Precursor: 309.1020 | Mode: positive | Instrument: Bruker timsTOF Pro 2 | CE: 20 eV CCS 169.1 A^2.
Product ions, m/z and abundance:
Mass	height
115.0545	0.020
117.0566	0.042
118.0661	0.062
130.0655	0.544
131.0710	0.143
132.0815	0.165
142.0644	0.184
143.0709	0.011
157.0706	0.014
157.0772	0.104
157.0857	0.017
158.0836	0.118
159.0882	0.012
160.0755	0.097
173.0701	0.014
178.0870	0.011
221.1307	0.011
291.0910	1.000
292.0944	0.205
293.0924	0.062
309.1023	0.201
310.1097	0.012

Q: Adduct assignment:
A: [M+H]+
Q: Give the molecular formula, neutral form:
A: C13H16N4O3S
Q: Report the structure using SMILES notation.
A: O=S(=O)(NCc1cn(-c2ccccc2CO)nn1)C1CC1
